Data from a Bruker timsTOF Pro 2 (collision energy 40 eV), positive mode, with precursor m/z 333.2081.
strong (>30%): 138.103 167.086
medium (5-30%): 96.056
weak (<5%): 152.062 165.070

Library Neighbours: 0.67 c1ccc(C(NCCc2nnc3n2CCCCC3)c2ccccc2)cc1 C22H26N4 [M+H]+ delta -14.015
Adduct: [M+H]+
Neutral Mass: 332.2001
Formula: C21H24N4
Smiles: c1ccc(-c2ccc(CNCc3nnc4n3CCCCC4)cc2)cc1
